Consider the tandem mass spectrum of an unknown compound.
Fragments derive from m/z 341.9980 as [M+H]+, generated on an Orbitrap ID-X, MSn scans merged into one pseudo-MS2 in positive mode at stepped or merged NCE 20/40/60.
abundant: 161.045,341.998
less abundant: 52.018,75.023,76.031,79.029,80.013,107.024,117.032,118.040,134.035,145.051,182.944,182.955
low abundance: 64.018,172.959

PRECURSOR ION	C14H9BrN5O+
FRAGMENTS	118.040 C6H4N3+, 117.032 C6H3N3+, 76.031 C6H4+, 75.023 C6H3+
FORMULA	C14H8BrN5O
SMILES	c1cc(-c2nc(-c3ccc4nncn4c3)no2)ccc1Br
NAME	5-(4-BROMOPHENYL)-3-{[1,2,4]TRIAZOLO[4,3-A]PYRIDIN-6-YL}-1,2,4-OXADIAZOLE
